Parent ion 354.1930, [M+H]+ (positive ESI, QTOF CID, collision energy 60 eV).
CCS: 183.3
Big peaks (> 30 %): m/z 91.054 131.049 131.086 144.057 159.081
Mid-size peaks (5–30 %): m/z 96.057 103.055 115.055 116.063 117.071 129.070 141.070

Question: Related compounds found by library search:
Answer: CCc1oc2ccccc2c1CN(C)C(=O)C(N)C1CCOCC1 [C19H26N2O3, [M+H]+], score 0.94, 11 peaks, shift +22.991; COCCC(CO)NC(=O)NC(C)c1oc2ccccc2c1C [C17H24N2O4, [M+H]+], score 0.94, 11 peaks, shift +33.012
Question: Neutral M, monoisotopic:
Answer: 353.1852
Question: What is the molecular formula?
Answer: C19H23N5O2
Question: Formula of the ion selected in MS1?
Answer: C19H24N5O2+
Question: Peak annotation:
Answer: 159.081 C11H11O+; 131.049 C9H7O+; 91.054 C7H7+
Question: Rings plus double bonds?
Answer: 11
Question: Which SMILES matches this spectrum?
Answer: CCc1oc2ccccc2c1CN(C)C(=O)C1Cn2c(C)nnc2CN1
